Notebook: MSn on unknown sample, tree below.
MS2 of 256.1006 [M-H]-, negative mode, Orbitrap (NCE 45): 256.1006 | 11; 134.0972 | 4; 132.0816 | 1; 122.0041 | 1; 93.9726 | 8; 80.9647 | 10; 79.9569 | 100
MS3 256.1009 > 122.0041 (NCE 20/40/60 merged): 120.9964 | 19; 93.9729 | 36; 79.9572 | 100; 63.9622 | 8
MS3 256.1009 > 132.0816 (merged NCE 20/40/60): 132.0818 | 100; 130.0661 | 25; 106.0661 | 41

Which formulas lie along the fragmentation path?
C12H18NO3S- -(C9H12N)-> C3H6O3S-
C12H18NO3S- -(C3H8O3S)-> C9H10N-
formula	C12H19NO3S
class	Benzenoids > Benzene and substituted derivatives > Toluenes
smiles	CCN(CCCS(=O)(=O)O)c1cccc(C)c1
